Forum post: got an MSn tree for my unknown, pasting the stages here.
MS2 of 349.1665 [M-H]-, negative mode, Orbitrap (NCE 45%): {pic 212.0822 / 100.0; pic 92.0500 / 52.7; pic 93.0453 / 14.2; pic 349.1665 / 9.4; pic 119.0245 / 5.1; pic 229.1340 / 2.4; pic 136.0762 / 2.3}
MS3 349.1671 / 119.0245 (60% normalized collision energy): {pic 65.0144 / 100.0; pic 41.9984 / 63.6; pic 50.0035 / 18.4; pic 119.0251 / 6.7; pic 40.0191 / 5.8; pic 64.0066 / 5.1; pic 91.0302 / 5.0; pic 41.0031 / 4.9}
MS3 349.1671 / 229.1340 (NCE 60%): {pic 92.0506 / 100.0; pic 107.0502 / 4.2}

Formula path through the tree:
C20H21N4O2-, minus C14H18N2O gives C6H3N2O-
C20H21N4O2-, minus C6H4N2O gives C14H17N2O-
Molecular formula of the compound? C20H22N4O2. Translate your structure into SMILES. O=C(Nc1cccnc1)c1ccc(NC(=O)C2CC23CCNCC3)cc1.
